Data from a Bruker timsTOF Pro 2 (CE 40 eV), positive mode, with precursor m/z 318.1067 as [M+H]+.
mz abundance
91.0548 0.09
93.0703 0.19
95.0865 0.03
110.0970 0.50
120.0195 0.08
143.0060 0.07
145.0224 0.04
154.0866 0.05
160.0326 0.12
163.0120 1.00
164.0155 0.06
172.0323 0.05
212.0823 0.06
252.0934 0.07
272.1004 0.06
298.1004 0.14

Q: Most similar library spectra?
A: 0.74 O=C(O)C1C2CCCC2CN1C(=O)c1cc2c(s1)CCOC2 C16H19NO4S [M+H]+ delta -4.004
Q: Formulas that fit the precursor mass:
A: C9H24N3O3PS2 (-0.8 ppm), C13H14F3N3O3 (+2.2 ppm), C9H16N7O4P (-2.3 ppm), C12H20N3O3PS (+9.9 ppm); 53 CHNOPSFCl formulas within 10 ppm
Q: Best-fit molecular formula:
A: C13H14F3N3O3
Q: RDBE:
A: 7
Q: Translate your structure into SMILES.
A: c1n[nH]c(C(=O)N2CCC3(C(=O)O)CCCC23)c1C(F)(F)F
Q: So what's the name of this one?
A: rac-(3aR,6aS)-1-[4-(trifluoromethyl)-1H-pyrazole-5-carbonyl]-octahydrocyclopenta[b]pyrrole-3a-carboxylic acid
